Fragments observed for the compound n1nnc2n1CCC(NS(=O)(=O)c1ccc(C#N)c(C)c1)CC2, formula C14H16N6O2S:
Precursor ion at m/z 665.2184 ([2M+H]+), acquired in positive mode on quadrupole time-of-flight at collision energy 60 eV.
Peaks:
strong (>30%): 109.0768 197.0375 290.0959 333.1126
medium (5-30%): 71.0603 83.0614 94.0662 95.0627 96.0552 110.0848 116.0499 122.0738 124.0872 129.0486 138.0843 144.0525 144.0563 180.0105
